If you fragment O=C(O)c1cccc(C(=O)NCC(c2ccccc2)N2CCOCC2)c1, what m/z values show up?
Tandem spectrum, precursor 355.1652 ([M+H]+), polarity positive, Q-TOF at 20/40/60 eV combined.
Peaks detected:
strong (>30%): 149.0237 268.0974
medium (5-30%): 121.0288 355.1657
weak (<5%): 65.0386 88.0756 93.0338
